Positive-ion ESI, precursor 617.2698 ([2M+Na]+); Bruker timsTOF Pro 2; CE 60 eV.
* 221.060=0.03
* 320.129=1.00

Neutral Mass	297.1399
Formula	C15H23NO3S
Precursor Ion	C30H46N2NaO6S2+
Groups	amide, sulfone, benzene ring
Smiles	c1cc(C(C)(C)C)ccc1S(=O)(=O)CCNC(=O)CC
